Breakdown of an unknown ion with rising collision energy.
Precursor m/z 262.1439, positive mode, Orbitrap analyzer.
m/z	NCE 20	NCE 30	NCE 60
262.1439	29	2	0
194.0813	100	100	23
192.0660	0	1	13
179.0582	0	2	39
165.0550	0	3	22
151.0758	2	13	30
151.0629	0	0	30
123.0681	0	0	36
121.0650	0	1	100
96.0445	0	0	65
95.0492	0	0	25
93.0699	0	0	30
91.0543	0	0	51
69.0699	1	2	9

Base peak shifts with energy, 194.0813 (C10H12NO3+) first, then 121.0650 (C8H9O+) at the top of the ramp.
What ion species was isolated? [M+H]+. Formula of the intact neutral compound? C15H19NO3. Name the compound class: Isoindolines. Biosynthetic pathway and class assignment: Alkaloids / Pseudoalkaloids. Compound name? Zinnimidine. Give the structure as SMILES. COc1c(C)c(OCC=C(C)C)cc2c1CNC2=O.
